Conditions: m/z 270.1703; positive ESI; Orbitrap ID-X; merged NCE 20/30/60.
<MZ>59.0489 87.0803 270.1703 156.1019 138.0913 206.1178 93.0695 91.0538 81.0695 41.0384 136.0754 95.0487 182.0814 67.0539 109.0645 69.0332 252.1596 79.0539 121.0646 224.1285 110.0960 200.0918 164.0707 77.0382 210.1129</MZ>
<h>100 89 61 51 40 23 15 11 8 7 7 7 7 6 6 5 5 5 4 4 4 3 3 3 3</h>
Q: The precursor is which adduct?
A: [M+H]+
Q: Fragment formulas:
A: 206.1178 C12H16NO2+; 156.1019 C8H14NO2+; 138.0913 C8H12NO+; 93.0695 C7H9+; 91.0538 C7H7+; 87.0803 C5H11O+; 81.0695 C6H9+; 59.0489 C3H7O+
Q: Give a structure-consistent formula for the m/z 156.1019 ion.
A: C8H14NO2+
Q: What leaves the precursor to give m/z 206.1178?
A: C2H8O2
Q: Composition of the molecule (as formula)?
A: C14H23NO4
Q: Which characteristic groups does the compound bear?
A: carboxylic acid, amide, piperidine
Q: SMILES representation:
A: CCOC(CC)C(=O)N1CCC2(CC1)CC2C(=O)O
